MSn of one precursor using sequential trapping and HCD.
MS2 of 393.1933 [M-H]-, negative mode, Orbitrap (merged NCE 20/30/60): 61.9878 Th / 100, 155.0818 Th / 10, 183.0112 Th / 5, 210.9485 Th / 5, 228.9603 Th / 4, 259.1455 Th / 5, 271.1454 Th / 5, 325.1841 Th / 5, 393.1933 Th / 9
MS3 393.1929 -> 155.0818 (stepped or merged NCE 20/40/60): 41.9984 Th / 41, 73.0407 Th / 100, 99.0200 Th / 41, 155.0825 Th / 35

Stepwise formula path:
C22H25N4O3- -(C15H14N2O)-> C7H11N2O2-
Predicted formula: C22H26N4O3
Connectivity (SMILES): O=C(CNC(=O)C1CCCN(C(=O)c2ccncc2)C1)NCCc1ccccc1
Name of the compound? N-(2-phenylethyl)-2-{[1-(pyridine-4-carbonyl)piperidin-3-yl]formamido}acetamide
